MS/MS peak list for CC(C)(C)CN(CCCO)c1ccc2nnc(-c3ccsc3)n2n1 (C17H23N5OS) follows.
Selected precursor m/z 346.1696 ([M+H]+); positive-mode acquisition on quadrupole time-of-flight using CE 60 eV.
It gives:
m/z 219.0337|100 128.1440|32 110.0071|13 100.1125|13 122.0058|9 95.0248|8 175.0341|8 125.0153|7
